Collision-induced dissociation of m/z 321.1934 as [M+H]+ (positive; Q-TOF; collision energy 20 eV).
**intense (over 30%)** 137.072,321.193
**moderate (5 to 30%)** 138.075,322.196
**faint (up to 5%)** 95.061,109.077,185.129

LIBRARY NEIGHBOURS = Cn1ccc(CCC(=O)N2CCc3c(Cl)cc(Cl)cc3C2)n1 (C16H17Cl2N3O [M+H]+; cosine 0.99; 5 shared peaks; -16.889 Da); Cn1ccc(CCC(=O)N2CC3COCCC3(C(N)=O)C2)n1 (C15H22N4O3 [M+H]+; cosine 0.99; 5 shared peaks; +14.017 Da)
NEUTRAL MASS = 320.1848
FORMULA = C16H24N4O3
FRAGMENTS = 137.072 C7H9N2O+
GROUPS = amide, pyrrolidine, pyrazole
SMILES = CNC(=O)C12CCOCC1CN(C(=O)CCc1ccn(C)n1)C2
NAME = (3aR,7aR)-N-methyl-2-[3-(1-methyl-1H-pyrazol-3-yl)propanoyl]-octahydropyrano[3,4-c]pyrrole-7a-carboxamide
